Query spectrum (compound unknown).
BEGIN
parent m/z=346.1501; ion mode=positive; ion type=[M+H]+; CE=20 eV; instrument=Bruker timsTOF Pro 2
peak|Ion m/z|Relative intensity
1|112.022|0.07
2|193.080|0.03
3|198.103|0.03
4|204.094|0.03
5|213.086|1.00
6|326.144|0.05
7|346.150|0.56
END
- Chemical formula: C17H20FN5S
- Give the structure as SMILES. Cc1nc(CN2CC(F)CC2CN(C)c2ncccc2C#N)cs1
